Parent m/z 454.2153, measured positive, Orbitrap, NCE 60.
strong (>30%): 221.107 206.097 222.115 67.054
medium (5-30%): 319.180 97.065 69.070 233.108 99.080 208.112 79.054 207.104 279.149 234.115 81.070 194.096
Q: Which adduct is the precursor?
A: [M+H]+
Q: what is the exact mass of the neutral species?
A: 453.2086
Q: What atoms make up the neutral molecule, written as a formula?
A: C25H31N3O3S
Q: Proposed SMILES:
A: O=S1(=O)CCN(Cc2cc(NCC3CCOCC3)c3[nH]c(-c4ccccc4)cc3c2)CC1
